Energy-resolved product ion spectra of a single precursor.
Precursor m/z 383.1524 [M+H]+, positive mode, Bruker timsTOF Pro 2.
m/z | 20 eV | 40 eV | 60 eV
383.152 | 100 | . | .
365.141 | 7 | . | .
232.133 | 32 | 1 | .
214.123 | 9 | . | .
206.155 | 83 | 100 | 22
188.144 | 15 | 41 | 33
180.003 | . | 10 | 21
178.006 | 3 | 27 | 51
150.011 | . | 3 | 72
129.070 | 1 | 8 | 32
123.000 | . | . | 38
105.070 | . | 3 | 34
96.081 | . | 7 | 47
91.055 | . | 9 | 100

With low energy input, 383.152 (C22H24ClN2O2+) is the prominent product ion; with high energy input, 91.055 (C7H7+) is.
FRAGMENTS: 232.133 C14H18NO2+, 206.155 C13H20NO+, 188.144 C13H18N+, 178.006 C9H5ClNO+, 150.011 C8H5ClN+, 129.070 C10H9+, 105.070 C8H9+, 96.081 C6H10N+
FORMULA: C22H23ClN2O2
SMILES: O=C(c1[nH]c2ccccc2c1Cl)N1CCCC(CO)(Cc2ccccc2)C1
